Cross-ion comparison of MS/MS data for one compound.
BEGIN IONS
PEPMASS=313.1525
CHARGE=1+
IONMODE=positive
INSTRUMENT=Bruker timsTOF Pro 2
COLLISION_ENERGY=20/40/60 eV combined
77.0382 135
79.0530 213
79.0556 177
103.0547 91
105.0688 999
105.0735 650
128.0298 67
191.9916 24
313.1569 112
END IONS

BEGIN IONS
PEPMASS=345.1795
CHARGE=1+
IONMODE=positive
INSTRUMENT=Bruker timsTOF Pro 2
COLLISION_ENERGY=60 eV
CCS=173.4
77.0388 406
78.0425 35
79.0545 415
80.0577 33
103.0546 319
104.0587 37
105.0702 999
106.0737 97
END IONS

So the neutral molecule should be 344.1714 from 313.1525 as [M+H-CH3OH]+; 344.1722 from 345.1795 as [M+H]+.
1. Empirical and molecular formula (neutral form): C17H23F3N2O2
2. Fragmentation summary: from the [M+H]+ precursor, 105.0702 C8H9+, 103.0546 C8H7+, 79.0545 C6H7+, 77.0388 C6H5+
3. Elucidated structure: COCc1cccc(CN2CC(NC(C)=O)CCC2C(F)(F)F)c1
